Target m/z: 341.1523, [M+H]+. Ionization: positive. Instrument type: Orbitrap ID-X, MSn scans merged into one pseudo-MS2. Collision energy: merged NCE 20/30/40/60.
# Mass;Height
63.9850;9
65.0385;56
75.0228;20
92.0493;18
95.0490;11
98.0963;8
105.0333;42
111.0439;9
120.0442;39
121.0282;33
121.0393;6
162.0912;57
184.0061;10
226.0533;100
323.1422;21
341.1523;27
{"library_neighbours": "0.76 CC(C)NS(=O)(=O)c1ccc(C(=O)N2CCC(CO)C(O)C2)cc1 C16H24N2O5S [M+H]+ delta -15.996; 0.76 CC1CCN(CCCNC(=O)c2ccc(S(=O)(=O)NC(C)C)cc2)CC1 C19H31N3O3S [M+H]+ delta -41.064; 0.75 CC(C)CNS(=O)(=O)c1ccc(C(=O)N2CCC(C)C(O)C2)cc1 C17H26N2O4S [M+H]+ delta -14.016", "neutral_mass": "340.1457", "formula": "C16H24N2O4S", "fragments": "226.0533 C10H12NO3S+; 162.0912 C10H12NO+; 120.0442 C7H6NO+; 105.0333 C7H5O+; 65.0385 C5H5+", "smiles": "CC(C)NS(=O)(=O)c1ccc(C(=O)N2CCC(C)C(O)C2)cc1"}
